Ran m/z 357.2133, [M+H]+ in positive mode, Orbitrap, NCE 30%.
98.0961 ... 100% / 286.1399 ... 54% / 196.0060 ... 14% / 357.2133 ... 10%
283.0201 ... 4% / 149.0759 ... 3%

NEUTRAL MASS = 356.2064
FORMULA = C22H26F2N2
FRAGMENTS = 286.1399 C18H18F2N+; 98.0961 C6H12N+
SMILES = Fc1ccc(C2CCCN(CCN3CCCC3)c3cc(F)ccc32)cc1
